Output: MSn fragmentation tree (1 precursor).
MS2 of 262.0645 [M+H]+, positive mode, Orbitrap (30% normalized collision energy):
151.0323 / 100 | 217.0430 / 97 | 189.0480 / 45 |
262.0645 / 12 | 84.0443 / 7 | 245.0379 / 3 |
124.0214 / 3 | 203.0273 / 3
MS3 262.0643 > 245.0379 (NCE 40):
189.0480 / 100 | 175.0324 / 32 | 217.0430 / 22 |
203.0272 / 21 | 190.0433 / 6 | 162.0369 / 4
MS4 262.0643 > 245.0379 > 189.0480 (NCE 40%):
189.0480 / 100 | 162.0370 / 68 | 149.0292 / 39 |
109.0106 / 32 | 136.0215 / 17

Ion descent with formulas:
C12H12N3O2S+ -(H3N)-> C12H9N2O2S+ -(C2O2)-> C10H9N2S+
Based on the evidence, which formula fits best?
C12H11N3O2S
SMILES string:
O=C1CCC(Nc2nc3ccccc3s2)C(=O)N1
